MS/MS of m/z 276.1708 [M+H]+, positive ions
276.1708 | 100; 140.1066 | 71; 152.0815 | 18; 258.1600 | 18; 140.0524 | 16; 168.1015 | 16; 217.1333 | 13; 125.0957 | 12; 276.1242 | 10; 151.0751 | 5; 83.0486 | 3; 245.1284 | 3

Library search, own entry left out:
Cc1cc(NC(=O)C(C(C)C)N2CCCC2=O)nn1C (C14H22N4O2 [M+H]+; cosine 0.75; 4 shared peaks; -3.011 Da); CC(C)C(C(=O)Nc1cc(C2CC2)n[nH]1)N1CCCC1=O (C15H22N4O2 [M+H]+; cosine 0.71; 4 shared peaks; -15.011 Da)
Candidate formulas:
C15H21N3O2 (+0.5 ppm), C8H21N9S (-2.0 ppm), C12H22FN3O3 (-3.6 ppm), C10H22ClN7 (+3.6 ppm)
Best-fit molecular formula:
C15H21N3O2
Identify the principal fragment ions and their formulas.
258.1600 C15H20N3O+, 168.1015 C9H14NO2+, 152.0815 C7H10N3O+, 151.0751 C9H11O2+, 140.1066 C8H14NO+, 125.0957 C8H13O+, 83.0486 C5H7O+
What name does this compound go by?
N-(3-ethyl-4-methyl-1H-pyrazol-5-yl)-2-methyl-5-(propan-2-yl)furan-3-carboxamide
Any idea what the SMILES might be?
CCc1[nH]nc(NC(=O)c2cc(C(C)C)oc2C)c1C
Instrument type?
Orbitrap ID-X
Energy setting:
NCE 20
